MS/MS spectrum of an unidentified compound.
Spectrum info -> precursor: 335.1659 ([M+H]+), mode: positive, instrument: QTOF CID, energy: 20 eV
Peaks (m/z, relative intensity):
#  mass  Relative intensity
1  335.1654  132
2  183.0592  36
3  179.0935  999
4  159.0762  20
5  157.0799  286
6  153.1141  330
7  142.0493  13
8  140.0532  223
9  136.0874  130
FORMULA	C15H22N6OS
SMILES	CCC(NC(=O)NC1CCCn2nc(C)nc21)c1nc(C)cs1
NAME	1-[1-(4-methyl-1,3-thiazol-2-yl)propyl]-3-{2-methyl-5H,6H,7H,8H-[1,2,4]triazolo[1,5-a]pyridin-8-yl}urea
